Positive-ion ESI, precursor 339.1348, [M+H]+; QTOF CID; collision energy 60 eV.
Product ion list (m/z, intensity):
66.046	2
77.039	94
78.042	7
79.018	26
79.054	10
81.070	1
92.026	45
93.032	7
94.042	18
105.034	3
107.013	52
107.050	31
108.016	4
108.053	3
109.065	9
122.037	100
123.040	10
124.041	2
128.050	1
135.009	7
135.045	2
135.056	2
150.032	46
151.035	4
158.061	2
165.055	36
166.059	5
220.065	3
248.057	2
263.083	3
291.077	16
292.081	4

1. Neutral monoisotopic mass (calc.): 338.1267
2. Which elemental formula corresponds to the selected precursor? C19H19N2O4+
3. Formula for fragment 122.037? C7H6O2+
4. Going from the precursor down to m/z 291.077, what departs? C2H8O
5. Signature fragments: 105.034 = benzoyl; 77.039 = phenyl
6. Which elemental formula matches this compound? C19H18N2O4
7. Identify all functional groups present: amide, methoxy, benzene ring, pyridine
8. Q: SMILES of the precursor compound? COc1ccc(OC)c(C(=O)Nc2cccc3c(OC)ccnc23)c1
